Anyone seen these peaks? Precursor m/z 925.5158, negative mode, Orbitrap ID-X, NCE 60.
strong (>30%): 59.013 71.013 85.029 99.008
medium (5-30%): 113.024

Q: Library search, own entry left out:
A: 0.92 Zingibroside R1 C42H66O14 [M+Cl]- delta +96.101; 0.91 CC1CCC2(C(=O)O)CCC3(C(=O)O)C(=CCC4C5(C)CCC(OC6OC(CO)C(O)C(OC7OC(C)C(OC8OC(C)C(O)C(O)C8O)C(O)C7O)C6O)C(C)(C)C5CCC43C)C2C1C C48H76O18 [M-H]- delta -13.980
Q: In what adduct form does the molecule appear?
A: [M-H]-
Q: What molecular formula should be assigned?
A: C48H78O17
Q: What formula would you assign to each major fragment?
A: 113.024 C5H5O3-; 99.008 C4H3O3-; 85.029 C4H5O2-; 71.013 C3H3O2-; 59.013 C2H3O2-
Q: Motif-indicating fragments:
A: 113.024 = hexuronic-acid or hexose ring fragment; 59.013 = acetate or sugar cross-ring ion
Q: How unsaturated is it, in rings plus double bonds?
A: 10
Q: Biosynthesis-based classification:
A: Terpenoids / Triterpenoids
Q: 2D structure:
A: OC1C(CO)OC(OC2C(OC3CCC4(C)C(CCC5(C)C4CC=C4C6CC(C)(C)CC(O)C6(C)CCC45C)C3(C)C)OC(C(=O)O)C(O)C2O)C(OC2OC(C)C(O)C(O)C2O)C1O
Q: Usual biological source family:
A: Fabaceae
